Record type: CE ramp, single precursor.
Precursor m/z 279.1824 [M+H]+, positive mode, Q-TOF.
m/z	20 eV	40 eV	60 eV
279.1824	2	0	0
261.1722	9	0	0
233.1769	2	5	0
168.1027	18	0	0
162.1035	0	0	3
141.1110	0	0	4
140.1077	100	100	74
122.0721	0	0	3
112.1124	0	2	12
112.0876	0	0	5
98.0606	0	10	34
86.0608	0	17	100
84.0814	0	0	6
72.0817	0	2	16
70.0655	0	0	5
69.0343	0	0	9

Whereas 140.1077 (C8H14NO+) is the most intense fragment under gentle conditions, 86.0608 (C4H8NO+) prevails under harsh ones.
FRAGMENTS	168.1027 C9H14NO2+, 140.1077 C8H14NO+, 112.1124 C7H14N+, 98.0606 C5H8NO+, 86.0608 C4H8NO+, 72.0817 C4H10N+
FORMULA	C14H22N4O2
SMILES	Cc1cc(NC(=O)C(C(C)C)N2CCCC2=O)nn1C
